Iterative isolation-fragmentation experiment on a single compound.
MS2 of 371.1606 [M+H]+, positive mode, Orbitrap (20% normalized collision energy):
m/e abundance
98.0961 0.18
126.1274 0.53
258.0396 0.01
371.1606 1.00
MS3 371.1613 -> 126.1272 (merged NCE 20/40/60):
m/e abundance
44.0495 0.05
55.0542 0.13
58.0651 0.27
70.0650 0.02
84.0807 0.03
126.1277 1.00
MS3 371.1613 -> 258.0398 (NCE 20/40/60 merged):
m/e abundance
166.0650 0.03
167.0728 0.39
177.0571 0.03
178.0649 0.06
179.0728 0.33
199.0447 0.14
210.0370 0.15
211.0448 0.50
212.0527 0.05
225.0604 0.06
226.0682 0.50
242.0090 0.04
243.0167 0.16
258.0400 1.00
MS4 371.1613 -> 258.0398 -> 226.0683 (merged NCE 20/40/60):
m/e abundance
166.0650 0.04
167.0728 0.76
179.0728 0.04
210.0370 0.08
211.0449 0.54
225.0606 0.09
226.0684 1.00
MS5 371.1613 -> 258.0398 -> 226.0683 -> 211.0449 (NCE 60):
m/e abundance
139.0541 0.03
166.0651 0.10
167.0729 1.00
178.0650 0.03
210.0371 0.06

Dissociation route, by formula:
C21H27N2S2+ -(C13H11NS2)-> C8H16N+
C21H27N2S2+ -(C7H15N)-> C14H12NS2+ -(S)-> C14H12NS+ -(CH3)-> C13H9NS+
formula	C21H26N2S2
smiles	CSc1ccc2c(c1)N(CCC1CCCCN1C)c1ccccc1S2
